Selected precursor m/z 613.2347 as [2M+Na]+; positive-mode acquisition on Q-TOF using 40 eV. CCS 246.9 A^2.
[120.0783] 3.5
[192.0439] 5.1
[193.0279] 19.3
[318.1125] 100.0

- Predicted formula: C15H18FNO4
- Which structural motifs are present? carboxylic acid; amide; methoxy; benzene ring; aryl fluoride
- Identify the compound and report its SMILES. COc1cccc(C(=O)NC2(C(=O)O)CCCCC2)c1F
